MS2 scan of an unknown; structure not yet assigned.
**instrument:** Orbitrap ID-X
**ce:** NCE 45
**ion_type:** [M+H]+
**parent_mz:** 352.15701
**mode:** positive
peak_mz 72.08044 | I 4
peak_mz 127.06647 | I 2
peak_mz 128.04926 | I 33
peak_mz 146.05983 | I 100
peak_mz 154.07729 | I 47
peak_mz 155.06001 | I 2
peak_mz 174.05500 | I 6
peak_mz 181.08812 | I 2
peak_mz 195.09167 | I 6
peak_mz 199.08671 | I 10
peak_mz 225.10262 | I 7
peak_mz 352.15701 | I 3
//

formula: C19H18FN5O
groups: amide; aniline nitrogen; benzene ring; pyridine; piperazine; pyrimidine; aryl fluoride
smiles: Cc1ncnc(N2CCN(C(=O)c3nccc4ccccc34)CC2)c1F
name: 1-[4-(5-fluoro-6-methylpyrimidin-4-yl)piperazine-1-carbonyl]isoquinoline
